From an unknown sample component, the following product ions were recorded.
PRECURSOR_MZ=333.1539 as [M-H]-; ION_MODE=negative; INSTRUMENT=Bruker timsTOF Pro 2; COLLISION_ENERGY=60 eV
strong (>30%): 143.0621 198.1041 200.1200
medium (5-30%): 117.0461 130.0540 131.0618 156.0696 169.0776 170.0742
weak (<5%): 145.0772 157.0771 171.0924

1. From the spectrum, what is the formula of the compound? C17H20F2N4O
2. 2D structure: O=C(NC1CC(F)(F)C1)N1CCC(c2nc3ccccc3[nH]2)CC1
3. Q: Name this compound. 4-(1H-1,3-benzodiazol-2-yl)-N-(3,3-difluorocyclobutyl)piperidine-1-carboxamide
